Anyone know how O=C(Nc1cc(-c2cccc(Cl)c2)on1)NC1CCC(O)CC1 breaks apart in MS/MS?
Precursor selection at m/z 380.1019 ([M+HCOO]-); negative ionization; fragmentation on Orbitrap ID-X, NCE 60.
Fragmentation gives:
  41.9981  30
  44.9977  1000
  65.9980  21
  135.9954  23
  143.0371  41
  178.0059  173
  192.0090  60
  193.0167  246
